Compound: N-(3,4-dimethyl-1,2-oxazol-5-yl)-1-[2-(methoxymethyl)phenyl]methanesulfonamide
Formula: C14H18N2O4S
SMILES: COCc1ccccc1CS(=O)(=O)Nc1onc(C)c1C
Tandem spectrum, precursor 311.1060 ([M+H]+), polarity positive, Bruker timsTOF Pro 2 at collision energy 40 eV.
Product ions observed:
idx,m/z,INTENSITY (%)
1,131.0867,100
2,105.0705,86
3,91.0553,73
4,130.0656,18
5,118.0661,16
6,120.0845,12
7,170.0987,11
8,146.0967,11
CCS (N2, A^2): 240.1
